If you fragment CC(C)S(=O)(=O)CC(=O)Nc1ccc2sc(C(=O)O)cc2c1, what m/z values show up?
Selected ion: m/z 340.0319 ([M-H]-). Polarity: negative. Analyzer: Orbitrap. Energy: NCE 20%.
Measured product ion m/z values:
big peaks [> 30 %]:
296.041 174.001
mid-size peaks [5–30 %]:
121.032 217.991 340.031 78.985 147.012
